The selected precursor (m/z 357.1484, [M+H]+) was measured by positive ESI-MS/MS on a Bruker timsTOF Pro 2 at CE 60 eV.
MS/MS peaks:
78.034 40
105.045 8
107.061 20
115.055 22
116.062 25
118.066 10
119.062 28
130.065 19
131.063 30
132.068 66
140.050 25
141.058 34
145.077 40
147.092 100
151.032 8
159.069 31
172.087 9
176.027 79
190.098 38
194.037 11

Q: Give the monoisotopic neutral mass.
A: 356.1404
Q: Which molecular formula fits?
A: C19H21ClN4O
Q: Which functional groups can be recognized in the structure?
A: aniline nitrogen, urea, benzene ring, pyridine, pyrrolidine, aryl chloride
Q: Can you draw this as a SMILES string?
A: O=C(NC1CCN(c2ccccn2)C1)N1CCc2ccc(Cl)cc2C1
